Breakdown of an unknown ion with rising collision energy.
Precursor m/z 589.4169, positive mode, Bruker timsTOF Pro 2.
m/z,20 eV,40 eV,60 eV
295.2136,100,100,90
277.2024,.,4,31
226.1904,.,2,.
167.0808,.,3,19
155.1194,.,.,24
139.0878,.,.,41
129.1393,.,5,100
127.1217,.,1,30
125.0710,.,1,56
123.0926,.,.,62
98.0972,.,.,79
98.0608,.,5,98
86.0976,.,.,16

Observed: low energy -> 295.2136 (C15H27N4O2+) base peak; high energy -> 129.1393 (C7H17N2+) base peak.
1. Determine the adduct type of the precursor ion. [2M+H]+
2. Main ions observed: 295.2136 C15H27N4O2+; 277.2024 C15H25N4O+; 167.0808 C8H11N2O2+; 155.1194 C8H15N2O+; 139.0878 C7H11N2O+; 129.1393 C7H17N2+; 127.1217 C7H15N2+; 125.0710 C6H9N2O+
3. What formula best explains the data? C15H26N4O2
4. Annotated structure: CCC1CN(C)CCN1C(=O)COc1c(C)nn(C)c1C
